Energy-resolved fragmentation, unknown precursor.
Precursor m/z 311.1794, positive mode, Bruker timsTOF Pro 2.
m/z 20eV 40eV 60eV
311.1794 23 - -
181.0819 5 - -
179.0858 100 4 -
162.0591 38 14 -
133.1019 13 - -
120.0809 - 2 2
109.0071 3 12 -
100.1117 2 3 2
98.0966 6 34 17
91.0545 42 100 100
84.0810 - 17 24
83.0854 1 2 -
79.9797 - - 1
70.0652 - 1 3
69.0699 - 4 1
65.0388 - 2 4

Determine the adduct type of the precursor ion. [M+H]+. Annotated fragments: 162.0591 C6H12NO2S+, 133.1019 C10H13+, 98.0966 C6H12N+, 91.0545 C7H7+, 84.0810 C5H10N+. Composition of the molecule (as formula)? C16H26N2O2S. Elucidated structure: CC1CCCN(S(=O)(=O)NC(C)CCc2ccccc2)C1.
